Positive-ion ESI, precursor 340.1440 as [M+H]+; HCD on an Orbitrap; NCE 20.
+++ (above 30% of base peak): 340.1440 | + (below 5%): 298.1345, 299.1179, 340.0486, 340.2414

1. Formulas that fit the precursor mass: C14H21N5O3S (+0.6 ppm), C22H17N3O (-1.3 ppm), C17H17F4N3 (+2.5 ppm), C9H22ClN9OS (+3.2 ppm), C12H26N3O4PS (-4.2 ppm); 25 CHNOPSFCl formulas within 5 ppm
2. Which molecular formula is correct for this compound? C22H17N3O
